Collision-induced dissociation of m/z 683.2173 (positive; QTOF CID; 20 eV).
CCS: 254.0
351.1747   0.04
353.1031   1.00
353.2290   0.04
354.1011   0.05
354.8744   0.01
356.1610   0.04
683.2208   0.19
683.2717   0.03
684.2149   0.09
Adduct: [2M+Na]+
Neutral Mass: 330.1135
Formula: C18H19ClN2O2
